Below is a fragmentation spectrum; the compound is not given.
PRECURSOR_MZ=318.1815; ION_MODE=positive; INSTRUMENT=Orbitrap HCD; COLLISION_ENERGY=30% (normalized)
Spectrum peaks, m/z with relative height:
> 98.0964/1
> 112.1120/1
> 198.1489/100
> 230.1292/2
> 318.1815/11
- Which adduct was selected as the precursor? [M+H]+
- Which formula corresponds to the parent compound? C17H23N3O3
- Propose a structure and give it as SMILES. N#Cc1ccnc(OCC2CCN(CC3COCCO3)CC2)c1
